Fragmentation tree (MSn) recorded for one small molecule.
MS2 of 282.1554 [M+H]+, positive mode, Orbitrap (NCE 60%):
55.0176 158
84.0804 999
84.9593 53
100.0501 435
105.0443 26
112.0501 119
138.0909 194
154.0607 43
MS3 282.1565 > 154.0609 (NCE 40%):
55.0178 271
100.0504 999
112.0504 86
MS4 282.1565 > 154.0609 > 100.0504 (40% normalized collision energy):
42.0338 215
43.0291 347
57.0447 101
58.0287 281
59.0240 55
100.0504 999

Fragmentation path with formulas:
C12H20N5O3+ -(C6H12N2O)-> C6H8N3O2+ -(C3H2O)-> C3H6N3O+
1. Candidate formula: C12H19N5O3
2. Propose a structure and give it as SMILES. Cn1cnn(CCC(=O)N2CCCCC2C(N)=O)c1=O
3. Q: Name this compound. 1-[3-(4-methyl-5-oxo-4,5-dihydro-1H-1,2,4-triazol-1-yl)propanoyl]piperidine-2-carboxamide
